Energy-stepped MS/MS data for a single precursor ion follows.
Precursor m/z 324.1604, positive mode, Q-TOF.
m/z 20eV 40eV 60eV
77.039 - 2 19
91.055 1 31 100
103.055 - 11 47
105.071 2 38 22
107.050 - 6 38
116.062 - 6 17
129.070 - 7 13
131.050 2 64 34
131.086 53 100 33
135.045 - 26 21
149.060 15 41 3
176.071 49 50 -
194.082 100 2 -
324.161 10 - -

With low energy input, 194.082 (C10H12NO3+) is the prominent product ion; with high energy input, 91.055 (C7H7+) is.
Adduct: [M+H]+
Formula: C20H21NO3
Smiles: CC1(NC(=O)CCc2ccc(C(=O)O)cc2)Cc2ccccc2C1
